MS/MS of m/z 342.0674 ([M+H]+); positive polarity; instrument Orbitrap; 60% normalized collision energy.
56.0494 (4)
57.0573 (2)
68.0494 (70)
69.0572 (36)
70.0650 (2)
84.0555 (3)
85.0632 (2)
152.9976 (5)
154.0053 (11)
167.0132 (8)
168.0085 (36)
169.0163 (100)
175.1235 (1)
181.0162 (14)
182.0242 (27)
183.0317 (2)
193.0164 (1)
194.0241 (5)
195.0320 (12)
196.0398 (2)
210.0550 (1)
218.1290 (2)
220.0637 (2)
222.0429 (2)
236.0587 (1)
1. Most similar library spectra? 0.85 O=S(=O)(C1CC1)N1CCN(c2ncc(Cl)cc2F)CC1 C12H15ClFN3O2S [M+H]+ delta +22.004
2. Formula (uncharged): C14H16ClN3O3S
3. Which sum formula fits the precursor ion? C14H17ClN3O3S+
4. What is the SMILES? O=S(=O)(C1CC1)N1CCN(c2nc3cc(Cl)ccc3o2)CC1
5. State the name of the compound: 5-chloro-2-[4-(cyclopropanesulfonyl)piperazin-1-yl]-1,3-benzoxazole
